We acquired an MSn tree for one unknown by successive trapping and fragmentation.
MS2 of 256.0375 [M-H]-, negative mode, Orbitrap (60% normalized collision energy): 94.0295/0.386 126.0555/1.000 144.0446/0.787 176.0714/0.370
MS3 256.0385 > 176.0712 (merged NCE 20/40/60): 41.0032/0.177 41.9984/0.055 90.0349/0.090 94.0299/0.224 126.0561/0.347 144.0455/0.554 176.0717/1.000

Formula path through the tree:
C11H11ClNO4- -(CHClO2)-> C10H10NO2-
1. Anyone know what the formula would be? C11H12ClNO4
2. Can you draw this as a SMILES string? O(C)C(C)C(=O)Nc1ccc(Cl)c(C(=O)O)c1
